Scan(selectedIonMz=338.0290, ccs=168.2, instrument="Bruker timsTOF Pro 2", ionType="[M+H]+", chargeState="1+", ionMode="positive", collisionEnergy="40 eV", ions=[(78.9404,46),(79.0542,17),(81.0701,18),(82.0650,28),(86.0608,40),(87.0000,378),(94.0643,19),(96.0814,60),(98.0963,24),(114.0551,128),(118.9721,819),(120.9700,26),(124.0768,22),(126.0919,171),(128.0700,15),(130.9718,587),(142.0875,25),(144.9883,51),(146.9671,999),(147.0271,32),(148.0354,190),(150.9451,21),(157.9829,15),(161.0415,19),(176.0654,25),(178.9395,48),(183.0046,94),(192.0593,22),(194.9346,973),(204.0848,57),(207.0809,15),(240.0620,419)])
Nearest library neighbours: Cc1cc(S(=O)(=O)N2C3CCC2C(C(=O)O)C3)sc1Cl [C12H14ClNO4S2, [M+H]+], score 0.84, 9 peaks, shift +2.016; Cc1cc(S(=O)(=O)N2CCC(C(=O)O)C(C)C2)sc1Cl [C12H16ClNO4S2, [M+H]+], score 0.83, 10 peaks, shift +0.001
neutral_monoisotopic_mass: 337.0209
Formula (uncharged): C12H16ClNO4S2
Degrees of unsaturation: 5
Tentative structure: CCC1C(C(=O)O)CCN1S(=O)(=O)c1cc(C)c(Cl)s1
